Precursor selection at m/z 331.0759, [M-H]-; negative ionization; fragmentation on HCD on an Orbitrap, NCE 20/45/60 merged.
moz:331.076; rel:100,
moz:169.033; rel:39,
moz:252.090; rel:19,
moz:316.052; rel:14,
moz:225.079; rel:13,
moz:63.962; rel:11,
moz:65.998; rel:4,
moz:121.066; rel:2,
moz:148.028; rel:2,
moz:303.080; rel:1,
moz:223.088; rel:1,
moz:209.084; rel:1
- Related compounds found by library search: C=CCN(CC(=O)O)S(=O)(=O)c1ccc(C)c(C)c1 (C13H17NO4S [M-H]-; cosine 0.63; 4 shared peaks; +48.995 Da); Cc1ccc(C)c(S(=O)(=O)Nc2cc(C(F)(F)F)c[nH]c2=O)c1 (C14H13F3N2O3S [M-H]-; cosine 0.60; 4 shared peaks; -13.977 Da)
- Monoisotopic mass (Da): 332.0831
- Anyone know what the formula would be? C16H16N2O4S
- Substructure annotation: aniline nitrogen, sulfonamide, benzene ring
- Proposed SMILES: CCc1ccc(S(=O)(=O)Nc2ccc3c(c2)oc(=O)n3C)cc1
- Common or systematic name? 4-ETHYL-N-(3-METHYL-2-OXO-2,3-DIHYDRO-1,3-BENZOXAZOL-6-YL)BENZENE-1-SULFONAMIDE
